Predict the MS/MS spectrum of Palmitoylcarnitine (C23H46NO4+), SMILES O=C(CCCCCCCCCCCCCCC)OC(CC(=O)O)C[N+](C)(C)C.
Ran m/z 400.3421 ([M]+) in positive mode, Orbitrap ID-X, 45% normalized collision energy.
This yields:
57.0697 2 C4H9+
60.0806 9 C3H10N+
71.0853 2 C5H11+
85.0282 100 C4H5O2+
144.1020 2 C7H14NO2+
